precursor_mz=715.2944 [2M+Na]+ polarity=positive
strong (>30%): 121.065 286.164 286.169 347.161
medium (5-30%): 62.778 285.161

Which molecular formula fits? C18H22N2O5. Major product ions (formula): 121.065 C8H9O+. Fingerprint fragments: 121.065 = methoxybenzyl. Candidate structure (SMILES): COc1ccc(CN2CC(C(=O)OCC3CCNC3=O)CC2=O)cc1. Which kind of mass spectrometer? Bruker timsTOF Pro 2. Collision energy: 40 eV. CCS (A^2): 240.5.
